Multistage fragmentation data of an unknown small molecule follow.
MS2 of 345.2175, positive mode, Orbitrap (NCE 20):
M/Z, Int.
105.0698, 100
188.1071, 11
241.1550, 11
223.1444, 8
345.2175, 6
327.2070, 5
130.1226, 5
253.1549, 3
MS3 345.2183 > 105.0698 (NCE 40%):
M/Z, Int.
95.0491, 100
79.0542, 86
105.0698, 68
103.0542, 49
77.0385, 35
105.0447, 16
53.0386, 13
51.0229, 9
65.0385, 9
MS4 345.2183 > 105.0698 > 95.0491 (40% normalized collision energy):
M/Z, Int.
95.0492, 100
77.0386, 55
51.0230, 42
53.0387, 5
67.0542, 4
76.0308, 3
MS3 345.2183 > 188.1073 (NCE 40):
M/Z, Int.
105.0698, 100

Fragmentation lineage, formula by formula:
C20H29N2O3+ -(C12H20N2O3)-> C8H9+
C20H29N2O3+ -(C8H15NO2)-> C12H14NO+
ADDUCT	[M+H]+
FORMULA	C20H28N2O3
SMILES	C1CC(C(=O)N2CCCC2CC(C)O)N(Cc2ccc(C)cc2)C1=O
